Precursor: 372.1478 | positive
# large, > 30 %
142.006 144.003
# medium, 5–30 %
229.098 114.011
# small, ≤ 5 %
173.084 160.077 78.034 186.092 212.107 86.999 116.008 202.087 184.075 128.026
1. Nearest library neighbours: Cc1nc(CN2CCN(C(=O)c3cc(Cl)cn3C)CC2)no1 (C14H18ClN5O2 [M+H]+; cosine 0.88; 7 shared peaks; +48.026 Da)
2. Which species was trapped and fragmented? [M+H]+
3. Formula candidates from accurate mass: C20H22ClN3O2 (+1.3 ppm), C13H25NO11 (-6.0 ppm), C10H26ClN9S2 (-9.7 ppm), C16H17F4N5O (+9.7 ppm); 78 CHNOPSFCl formulas within 10 ppm
4. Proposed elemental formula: C20H22ClN3O2
5. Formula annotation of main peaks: 229.098 C13H13N2O2+, 173.084 C8H14ClN2+, 160.077 C10H10NO+, 142.006 C6H5ClNO+, 114.011 C5H5ClN+
6. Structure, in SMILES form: COc1ccc2[nH]cc(C3CCN(C(=O)c4cc(Cl)cn4C)CC3)c2c1
7. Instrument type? Bruker timsTOF Pro 2
8. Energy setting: 40 eV
9. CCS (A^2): 194.2
